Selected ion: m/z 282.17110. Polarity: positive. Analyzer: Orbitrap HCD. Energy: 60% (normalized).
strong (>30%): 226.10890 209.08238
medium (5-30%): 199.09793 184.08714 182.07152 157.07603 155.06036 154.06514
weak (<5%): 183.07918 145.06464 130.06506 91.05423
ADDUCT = [M+H]+
NEUTRAL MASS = 281.1640
PRECURSOR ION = C16H20N5+
NEUTRAL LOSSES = C4H8 (butene) to 226.10890
FORMULA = C16H19N5
RDBE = 10
CLASS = Pyrazoles
GROUPS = aniline nitrogen, benzene ring, pyrazole, pyrimidine
SMILES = Cc1ccc(-c2nn(C(C)(C)C)c3ncnc(N)c23)cc1
